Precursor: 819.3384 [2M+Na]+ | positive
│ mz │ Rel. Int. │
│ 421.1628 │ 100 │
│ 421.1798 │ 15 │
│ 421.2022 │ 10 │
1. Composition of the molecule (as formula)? C21H23FN4O3
2. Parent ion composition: C42H46F2N8NaO6+
3. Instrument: Bruker timsTOF Pro 2
4. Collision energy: 20 eV
5. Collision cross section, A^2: 289.8
